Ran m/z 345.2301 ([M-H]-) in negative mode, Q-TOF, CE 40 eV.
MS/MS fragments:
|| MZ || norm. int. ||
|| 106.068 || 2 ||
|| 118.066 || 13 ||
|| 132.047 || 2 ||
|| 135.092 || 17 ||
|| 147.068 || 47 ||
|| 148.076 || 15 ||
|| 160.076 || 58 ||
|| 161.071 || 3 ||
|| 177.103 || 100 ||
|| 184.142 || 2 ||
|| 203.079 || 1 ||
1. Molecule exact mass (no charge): 346.2369
2. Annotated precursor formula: C19H29N4O2-
3. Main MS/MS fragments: 177.103 C10H13N2O-, 160.076 C10H10NO-, 148.076 C9H10NO-, 135.092 C8H11N2-, 118.066 C8H8N-
4. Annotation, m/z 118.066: C8H8N-
5. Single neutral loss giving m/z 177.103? C9H16N2O
6. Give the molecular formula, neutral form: C19H30N4O2
7. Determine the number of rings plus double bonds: 7
8. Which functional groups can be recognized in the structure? amide; tertiary amine; urea; benzene ring; piperidine
9. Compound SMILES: CCCN1CCC(NC(=O)NCCc2ccc(NC(C)=O)cc2)CC1
